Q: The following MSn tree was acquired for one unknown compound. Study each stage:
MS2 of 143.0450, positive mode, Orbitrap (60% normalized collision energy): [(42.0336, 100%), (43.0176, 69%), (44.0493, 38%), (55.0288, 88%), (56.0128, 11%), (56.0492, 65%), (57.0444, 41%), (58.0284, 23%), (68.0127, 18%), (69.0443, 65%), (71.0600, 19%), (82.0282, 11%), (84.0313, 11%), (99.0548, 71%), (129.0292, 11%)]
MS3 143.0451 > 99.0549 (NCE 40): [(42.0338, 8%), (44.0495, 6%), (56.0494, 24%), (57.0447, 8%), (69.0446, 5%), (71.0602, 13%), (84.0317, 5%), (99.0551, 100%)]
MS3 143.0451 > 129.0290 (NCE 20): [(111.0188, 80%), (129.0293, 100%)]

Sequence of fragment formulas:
C5H7N2O3+ -(CO2)-> C4H7N2O+
C5H7N2O3+ -(CH2)-> C4H5N2O3+
1. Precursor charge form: [M+H]+
2. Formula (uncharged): C5H6N2O3
3. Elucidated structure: O=c1[nH]cc(C(=O)O)n1C
4. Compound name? 3-Methyl-2-oxo-2,3-dihydro-1H-imidazole-4-carboxylic acid
